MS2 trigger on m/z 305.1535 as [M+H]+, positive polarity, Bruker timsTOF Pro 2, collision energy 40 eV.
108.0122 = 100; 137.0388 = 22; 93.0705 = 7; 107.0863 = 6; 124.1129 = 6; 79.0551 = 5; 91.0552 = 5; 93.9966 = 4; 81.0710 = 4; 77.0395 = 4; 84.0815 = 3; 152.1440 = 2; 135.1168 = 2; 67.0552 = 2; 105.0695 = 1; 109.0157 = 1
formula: C13H24N2O4S
fragments: 108.0122 C2H6NO2S+; 107.0863 C8H11+; 93.0705 C7H9+
groups: carboxylic acid, sulfonamide
smiles: CN(C)S(=O)(=O)NC(C(=O)O)C(C1CCC1)C1CCC1
